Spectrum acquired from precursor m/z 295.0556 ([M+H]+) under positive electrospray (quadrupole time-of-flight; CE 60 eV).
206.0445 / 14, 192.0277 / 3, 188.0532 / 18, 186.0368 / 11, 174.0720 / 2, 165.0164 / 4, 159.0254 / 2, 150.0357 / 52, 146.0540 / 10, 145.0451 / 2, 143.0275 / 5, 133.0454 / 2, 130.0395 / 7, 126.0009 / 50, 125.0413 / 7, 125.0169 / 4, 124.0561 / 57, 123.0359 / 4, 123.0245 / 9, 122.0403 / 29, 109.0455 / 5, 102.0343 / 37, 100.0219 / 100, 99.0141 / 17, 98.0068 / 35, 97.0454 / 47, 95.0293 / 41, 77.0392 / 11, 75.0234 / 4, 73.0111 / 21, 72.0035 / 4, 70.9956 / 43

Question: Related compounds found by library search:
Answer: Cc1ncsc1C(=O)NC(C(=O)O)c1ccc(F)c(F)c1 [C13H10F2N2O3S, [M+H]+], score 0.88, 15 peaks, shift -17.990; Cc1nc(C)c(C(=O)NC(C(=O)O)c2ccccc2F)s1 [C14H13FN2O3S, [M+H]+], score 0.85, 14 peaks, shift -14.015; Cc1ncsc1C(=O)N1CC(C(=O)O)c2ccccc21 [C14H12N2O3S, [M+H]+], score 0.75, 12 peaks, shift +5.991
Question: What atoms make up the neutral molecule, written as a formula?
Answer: C13H11FN2O3S
Question: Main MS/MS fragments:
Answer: 150.0357 C8H5FNO+, 124.0561 C7H7FN+, 100.0219 C4H6NS+
Question: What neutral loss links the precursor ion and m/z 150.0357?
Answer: C5H7NO2S
Question: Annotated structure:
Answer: Cc1ncsc1C(=O)NC(C(=O)O)c1ccccc1F
